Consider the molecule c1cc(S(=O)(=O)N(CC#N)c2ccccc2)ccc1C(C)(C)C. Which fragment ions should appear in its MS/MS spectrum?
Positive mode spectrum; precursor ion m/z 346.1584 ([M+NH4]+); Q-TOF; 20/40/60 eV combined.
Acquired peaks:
peak_mz, I
77.0386, 72
79.0539, 41
91.0546, 144
105.0703, 164
106.0655, 999
117.0704, 39
131.0601, 52
131.0864, 28
132.0677, 32
133.1016, 305
161.1079, 78
197.0634, 396
199.0624, 31
302.1209, 98
329.1301, 32
